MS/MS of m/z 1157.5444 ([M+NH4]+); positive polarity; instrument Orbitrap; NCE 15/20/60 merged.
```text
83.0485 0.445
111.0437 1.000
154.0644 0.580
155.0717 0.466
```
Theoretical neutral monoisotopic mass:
1139.5120
Predicted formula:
C20H14I6N2O6
Peak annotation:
111.0437 C6H7O2+; 83.0485 C5H7O+
Q: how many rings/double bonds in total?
12
Identify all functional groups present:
carboxylic acid; amide; benzene ring
Give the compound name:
Iodipamide
Please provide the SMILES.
O=C(CCCCC(=O)Nc1c(I)cc(I)c(C(=O)O)c1I)Nc1c(I)cc(I)c(C(=O)O)c1I
